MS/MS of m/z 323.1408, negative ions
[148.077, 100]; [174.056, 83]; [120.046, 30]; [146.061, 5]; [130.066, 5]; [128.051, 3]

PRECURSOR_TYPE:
[M-H]-
Neutral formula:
C19H20N2O3
2D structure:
Cc1ccccc1C(=O)NCC(=O)N1CCCc2cccc(O)c21
MS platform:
Bruker timsTOF Pro 2
Which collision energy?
20/40/60 eV combined
Collision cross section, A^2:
180.6
